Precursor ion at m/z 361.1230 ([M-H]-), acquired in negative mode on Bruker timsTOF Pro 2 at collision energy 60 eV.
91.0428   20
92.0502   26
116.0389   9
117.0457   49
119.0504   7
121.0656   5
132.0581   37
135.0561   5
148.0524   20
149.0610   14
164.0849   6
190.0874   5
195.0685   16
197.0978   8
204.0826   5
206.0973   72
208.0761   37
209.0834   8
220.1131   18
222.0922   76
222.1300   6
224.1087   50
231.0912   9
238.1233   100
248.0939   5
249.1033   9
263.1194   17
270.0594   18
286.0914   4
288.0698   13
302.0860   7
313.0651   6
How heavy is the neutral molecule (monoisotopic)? 362.1300
Suggest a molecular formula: C18H22N2O4S
Any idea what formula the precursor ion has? C18H21N2O4S-
Structure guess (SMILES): C(N)(=O)c1ccccc1NS(=O)(=O)c1cc(C(C)C)c(C)cc1OC
